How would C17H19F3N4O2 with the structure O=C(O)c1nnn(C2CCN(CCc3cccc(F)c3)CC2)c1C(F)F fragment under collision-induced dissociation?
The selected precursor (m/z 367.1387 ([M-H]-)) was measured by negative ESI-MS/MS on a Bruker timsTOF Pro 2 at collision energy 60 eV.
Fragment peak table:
```
75.0055[92]
92.0514[100]
96.0252[138]
101.0408[105]
104.0500[748]
106.0663[222]
109.0454[1000]
110.0407[149]
116.0299[90]
117.0452[152]
124.0569[456]
151.0669[129]
```
Ion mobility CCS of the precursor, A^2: 209.3
